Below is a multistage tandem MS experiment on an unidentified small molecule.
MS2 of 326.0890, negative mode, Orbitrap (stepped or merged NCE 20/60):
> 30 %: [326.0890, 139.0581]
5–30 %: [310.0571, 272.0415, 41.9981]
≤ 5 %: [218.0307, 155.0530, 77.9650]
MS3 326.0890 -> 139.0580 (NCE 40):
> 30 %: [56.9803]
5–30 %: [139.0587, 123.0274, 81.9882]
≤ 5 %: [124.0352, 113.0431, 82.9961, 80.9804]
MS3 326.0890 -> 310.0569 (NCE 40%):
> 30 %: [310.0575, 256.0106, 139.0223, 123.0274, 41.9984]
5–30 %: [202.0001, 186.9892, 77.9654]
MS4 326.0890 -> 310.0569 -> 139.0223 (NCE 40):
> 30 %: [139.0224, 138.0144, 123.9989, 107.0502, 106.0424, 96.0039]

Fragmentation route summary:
C15H20NO3S2- -(C7H9NO3S)-> C8H11S-
C15H20NO3S2- -(CH4)-> C14H16NO3S2-
{"adduct": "[M-H]-", "formula": "C15H21NO3S2", "smiles": "CC(C)(C)c1ccc(S(=O)(=O)NC(=O)C2CC=CCC2)s1"}
